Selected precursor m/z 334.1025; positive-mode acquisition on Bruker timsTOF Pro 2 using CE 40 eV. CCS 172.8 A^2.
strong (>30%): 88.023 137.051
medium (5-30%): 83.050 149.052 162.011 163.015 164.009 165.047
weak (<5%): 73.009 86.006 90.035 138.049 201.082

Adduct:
[M+H]+
Which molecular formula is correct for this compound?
C16H16FN3O2S
Q: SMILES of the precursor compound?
O=C(C1CCC1)N1CSCC1c1nc(-c2ccccc2F)no1
